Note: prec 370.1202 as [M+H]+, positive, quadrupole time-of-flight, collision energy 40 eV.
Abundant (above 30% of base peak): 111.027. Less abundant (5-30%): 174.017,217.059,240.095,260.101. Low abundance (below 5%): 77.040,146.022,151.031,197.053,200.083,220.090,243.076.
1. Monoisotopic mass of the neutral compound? 369.1123
2. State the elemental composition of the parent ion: C17H19F3N3OS+
3. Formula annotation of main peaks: 260.101 C11H13F3N3O+; 240.095 C11H12F2N3O+; 174.017 C7H3F3NO+
4. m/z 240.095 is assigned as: C11H12F2N3O+
5. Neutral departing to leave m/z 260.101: C6H6S
6. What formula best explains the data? C17H18F3N3OS
7. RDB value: 9
8. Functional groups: amide, tertiary amine, pyridine, piperazine, thiophene, trifluoromethyl
9. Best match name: 1-[1-(thiophen-3-yl)ethyl]-4-[3-(trifluoromethyl)pyridine-4-carbonyl]piperazine
10. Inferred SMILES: CC(c1ccsc1)N1CCN(C(=O)c2ccncc2C(F)(F)F)CC1
